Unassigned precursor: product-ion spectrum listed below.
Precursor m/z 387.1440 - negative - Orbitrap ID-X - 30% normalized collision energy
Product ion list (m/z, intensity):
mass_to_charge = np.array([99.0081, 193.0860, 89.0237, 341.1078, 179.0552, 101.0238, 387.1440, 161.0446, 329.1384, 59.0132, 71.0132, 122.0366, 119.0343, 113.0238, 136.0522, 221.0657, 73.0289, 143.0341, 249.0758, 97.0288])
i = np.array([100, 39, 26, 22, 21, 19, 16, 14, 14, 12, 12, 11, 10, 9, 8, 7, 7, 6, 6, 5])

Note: [M-H]- assumed; M = 387.1440 + 1.0073 = 388.1513 Da.
For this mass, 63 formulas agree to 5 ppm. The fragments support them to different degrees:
C15H25N4O6P +0.3 ppm, 92%
C14H21FN6O6 +1.6 ppm, 92%
C21H24O7 -2.4 ppm, 94%
Formula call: C21H24O7 | -2.4 ppm | RDBE 10
Identify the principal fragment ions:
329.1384 C19H21O5-, loss of C2H2O2
193.0860 C11H13O3-, loss of C10H10O4
101.0238 C4H5O3-, loss of C17H18O4
99.0081 C4H3O3-, loss of C17H20O4
89.0237 C3H5O3-, loss of C18H18O4
71.0132 C3H3O2-, loss of C18H20O5
59.0132 C2H3O2-, loss of C19H20O5; acetate or sugar cross-ring ion
Which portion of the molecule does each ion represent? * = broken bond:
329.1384 *C(Cc1ccc(OC)c(OC)c1)C(*)(O)Cc1ccc(O)c(OC)c1
193.0860 *OCC(*)Cc1ccc(OC)c(OC)c1
101.0238 *C1COC(=O)C1(*)O
99.0081 *C1COC(=O)C1(*)O
The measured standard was Trachelogenin (C21H24O7), SMILES COc1cc(CC2(O)C(=O)OCC2Cc2ccc(OC)c(OC)c2)ccc1O.
Known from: Ipomoea cairica, Trachelospermum axillare, Trachelospermum asiaticum, Saussurea salicifolia and 1 more
